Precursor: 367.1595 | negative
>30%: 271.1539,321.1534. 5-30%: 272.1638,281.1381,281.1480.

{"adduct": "[M+HCOO]-", "formula": "C16H20F2N4O", "fragments": "321.1534 C16H19F2N4O-, 272.1638 C15H20N4O-", "rdbe": "8", "groups": "amide, aniline nitrogen, benzene ring, imidazole", "smiles": "CC(C)(C)NC(=O)c1ccc(NCc2nccn2C(F)F)cc1", "instrument": "Bruker timsTOF Pro 2", "collision_energy": "20 eV", "ccs": "192.3"}
